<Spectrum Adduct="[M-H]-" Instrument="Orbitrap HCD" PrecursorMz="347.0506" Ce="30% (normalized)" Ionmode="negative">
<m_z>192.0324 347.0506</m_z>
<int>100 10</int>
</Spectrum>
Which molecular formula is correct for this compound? C16H11ClF2N4O
RDBE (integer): 12
Write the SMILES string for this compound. Cc1nc(C(=O)Nc2cc(F)cc(F)c2)nn1-c1cccc(Cl)c1
